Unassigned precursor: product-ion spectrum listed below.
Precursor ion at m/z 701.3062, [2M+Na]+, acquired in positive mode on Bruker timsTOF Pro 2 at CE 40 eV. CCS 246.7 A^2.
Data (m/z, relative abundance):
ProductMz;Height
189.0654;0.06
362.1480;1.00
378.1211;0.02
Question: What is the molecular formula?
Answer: C19H21N3O3
Question: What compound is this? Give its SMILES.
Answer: CCCOc1ccccc1NC(=O)Cn1c(C)cc(C)c(C#N)c1=O
Question: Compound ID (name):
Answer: 2-(3-cyano-4,6-dimethyl-2-oxo-1,2-dihydropyridin-1-yl)-N-(2-propoxyphenyl)acetamide
